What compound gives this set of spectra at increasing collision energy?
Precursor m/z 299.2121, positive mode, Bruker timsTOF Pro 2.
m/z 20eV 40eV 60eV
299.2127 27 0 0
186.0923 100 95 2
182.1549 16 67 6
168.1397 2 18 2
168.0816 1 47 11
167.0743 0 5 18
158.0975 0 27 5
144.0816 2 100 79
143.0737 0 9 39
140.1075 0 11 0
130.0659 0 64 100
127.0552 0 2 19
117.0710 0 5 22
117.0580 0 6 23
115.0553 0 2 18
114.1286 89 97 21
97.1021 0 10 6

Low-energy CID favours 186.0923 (C12H12NO+), whereas high-energy CID favours 130.0659 (C9H8N+).
- What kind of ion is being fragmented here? [M+H]+
- Product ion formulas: 186.0923 C12H12NO+; 182.1549 C11H20NO+; 168.1397 C10H18NO+; 168.0816 C12H10N+; 167.0743 C12H9N+; 158.0975 C11H12N+; 144.0816 C10H10N+; 143.0737 C10H9N+
- From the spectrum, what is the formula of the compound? C19H26N2O
- Resolved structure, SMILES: CC1CC(C)CN(C(=O)CCCc2c[nH]c3ccccc23)C1
